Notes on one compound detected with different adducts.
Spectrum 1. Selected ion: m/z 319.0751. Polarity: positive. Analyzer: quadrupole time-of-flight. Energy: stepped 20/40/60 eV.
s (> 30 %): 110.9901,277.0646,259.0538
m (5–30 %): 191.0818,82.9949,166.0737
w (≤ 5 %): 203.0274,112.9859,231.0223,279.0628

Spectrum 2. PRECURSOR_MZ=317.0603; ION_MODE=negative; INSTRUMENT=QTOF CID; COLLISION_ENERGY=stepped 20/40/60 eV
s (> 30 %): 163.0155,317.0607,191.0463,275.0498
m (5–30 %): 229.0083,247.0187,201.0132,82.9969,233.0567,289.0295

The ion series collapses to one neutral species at 318.0678 from 319.0751 as [M+H]+; 318.0676 from 317.0603 as [M-H]-.
1. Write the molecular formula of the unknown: C15H14N2O4S
2. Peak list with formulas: from the [M+H]+ precursor, 277.0646 C13H13N2O3S+; 259.0538 C13H11N2O2S+; 191.0818 C10H11N2O2+; 110.9901 C5H3OS+; 82.9949 C4H3S+
3. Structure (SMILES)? CC(=O)Nc1cc2c(cc1NC(=O)c1cccs1)OCCO2
